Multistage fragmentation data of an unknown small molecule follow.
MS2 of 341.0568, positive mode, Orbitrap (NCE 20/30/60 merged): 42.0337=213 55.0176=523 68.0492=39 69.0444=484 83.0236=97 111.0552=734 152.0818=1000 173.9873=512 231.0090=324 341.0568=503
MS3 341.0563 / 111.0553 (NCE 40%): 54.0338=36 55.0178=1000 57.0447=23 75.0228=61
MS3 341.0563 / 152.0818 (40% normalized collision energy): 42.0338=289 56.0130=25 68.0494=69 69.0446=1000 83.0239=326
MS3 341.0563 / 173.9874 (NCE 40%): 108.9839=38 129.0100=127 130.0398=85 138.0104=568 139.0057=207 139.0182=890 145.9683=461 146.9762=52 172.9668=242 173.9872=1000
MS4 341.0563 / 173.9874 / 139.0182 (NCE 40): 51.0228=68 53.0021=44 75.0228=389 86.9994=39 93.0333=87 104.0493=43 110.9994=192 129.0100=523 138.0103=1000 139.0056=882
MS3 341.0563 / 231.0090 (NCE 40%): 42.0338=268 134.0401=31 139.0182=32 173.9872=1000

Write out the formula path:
C14H15Cl2N4O2+, minus C9H8Cl2N2O gives C5H7N2O+
C14H15Cl2N4O2+, minus C7H5Cl2NO gives C7H10N3O+
C14H15Cl2N4O2+, minus C7H9N3O2 gives C7H6Cl2N+, minus Cl gives C7H6ClN+
C14H15Cl2N4O2+, minus C5H6N2O gives C9H9Cl2N2O+
1. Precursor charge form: [M+H]+
2. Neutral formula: C14H14Cl2N4O2
3. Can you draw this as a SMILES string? C(C(=O)Nc1ccc(Cl)c(Cl)c1)N1CC(c2nc(C)no2)C1
